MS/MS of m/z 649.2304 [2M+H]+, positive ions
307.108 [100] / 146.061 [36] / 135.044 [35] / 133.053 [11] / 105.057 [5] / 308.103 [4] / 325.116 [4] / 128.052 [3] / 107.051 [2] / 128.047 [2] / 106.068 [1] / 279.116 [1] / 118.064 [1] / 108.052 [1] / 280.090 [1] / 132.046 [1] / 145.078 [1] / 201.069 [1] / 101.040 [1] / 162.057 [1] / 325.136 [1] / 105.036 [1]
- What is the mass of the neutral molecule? 324.1110
- Composition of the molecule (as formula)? C18H16N2O4
- Precursor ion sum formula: C36H33N4O8+
- Give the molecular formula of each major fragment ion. 307.108 C18H15N2O3+, 146.061 C9H8NO+, 135.044 C8H7O2+, 105.057 C7H7N+
- Canonical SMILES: O=C1CC(C(=O)NCc2ccc(C(=O)O)cc2)c2ccccc2N1
- Which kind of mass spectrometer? Bruker timsTOF Pro 2
- Collision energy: 60 eV
- CCS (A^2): 233.1
